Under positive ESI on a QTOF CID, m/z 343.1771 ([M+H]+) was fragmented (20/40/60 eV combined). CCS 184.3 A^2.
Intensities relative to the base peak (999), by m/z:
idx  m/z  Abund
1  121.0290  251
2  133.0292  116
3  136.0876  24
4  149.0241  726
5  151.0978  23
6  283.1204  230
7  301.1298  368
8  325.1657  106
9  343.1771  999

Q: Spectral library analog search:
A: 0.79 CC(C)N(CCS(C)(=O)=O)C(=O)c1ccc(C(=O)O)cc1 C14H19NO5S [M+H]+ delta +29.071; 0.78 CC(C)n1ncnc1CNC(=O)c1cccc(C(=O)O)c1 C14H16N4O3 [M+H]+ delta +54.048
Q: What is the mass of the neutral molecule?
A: 342.1692
Q: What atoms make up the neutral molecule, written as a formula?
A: C18H22N4O3
Q: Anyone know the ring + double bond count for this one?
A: 10
Q: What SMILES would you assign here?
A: C(=O)(c1cccc(C(=O)O)c1)N1CCCC(c2nncn2C(C)C)C1
